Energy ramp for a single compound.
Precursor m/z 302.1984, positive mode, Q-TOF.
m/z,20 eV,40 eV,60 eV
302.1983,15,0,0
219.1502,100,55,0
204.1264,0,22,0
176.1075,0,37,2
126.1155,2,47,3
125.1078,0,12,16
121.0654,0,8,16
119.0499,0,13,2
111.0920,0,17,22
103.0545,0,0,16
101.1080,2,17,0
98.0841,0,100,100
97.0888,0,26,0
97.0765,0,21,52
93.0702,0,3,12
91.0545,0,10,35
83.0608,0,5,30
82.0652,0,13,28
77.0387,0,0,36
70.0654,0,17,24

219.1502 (C13H19N2O+) dominates at low energy and 98.0841 (C5H10N2+) at high energy.
adduct	[M+H]+
fragments	219.1502 C13H19N2O+, 204.1264 C10H14N5+, 176.1075 C11H14NO+, 126.1155 C7H14N2+, 125.1078 C7H13N2+, 121.0654 C8H9O+, 119.0499 C8H7O+, 111.0920 C6H11N2+
formula	C16H23N5O
name	1-[(4-methyl-4H-1,2,4-triazol-3-yl)methyl]-4-(2-phenoxyethyl)piperazine
smiles	Cn1cnnc1CN1CCN(CCOc2ccccc2)CC1
